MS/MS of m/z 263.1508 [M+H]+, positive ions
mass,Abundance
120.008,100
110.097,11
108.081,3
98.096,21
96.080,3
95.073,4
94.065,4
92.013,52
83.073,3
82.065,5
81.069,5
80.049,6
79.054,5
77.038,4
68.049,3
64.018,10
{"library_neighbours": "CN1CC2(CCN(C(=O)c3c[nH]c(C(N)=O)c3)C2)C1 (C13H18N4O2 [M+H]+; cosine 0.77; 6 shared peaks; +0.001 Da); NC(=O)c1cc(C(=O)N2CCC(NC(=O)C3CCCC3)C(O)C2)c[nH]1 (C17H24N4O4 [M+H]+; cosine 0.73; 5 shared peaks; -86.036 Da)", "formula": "C13H18N4O2", "fragments": "120.008 C6H2NO2+, 110.097 C7H12N+, 98.096 C6H12N+, 92.013 C5H2NO+, 82.065 C5H8N+, 80.049 C5H6N+, 79.054 C6H7+, 64.018 C4H2N+", "smiles": "NC(=O)c1ccc(C(=O)NC2(C3CCNC3)CC2)[nH]1", "instrument": "Bruker timsTOF Pro 2", "collision_energy": "60 eV", "ccs": "166.3"}
